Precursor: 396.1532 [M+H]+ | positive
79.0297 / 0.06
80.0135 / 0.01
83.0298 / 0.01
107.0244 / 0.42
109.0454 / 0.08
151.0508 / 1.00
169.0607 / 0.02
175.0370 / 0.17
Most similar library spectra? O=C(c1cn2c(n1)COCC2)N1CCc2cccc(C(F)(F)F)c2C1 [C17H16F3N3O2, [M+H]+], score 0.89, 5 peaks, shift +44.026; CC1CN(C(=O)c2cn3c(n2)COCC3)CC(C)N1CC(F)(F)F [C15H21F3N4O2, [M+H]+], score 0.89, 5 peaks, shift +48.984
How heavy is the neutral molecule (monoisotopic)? 395.1457
Formula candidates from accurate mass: C13H28ClF2N3O4S (+0.5 ppm), C19H20F3N3O3 (+0.6 ppm), C14H18FN9O4 (-1.7 ppm), C18H31Cl2NO2S (+1.7 ppm), C10H27Cl2N7O5 (+2.2 ppm); 126 CHNOPSFCl formulas within 10 ppm
What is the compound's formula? C19H20F3N3O3
Which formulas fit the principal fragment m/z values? 175.0370 C8H6F3O+; 107.0244 C5H3N2O+
Degrees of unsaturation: 10
Connectivity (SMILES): FC(F)(F)Oc1cccc(C2(CNC(=O)c3cn4c(n3)COCC4)CCC2)c1
Instrument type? Bruker timsTOF Pro 2
Energy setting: 60 eV
Collision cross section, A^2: 187.2
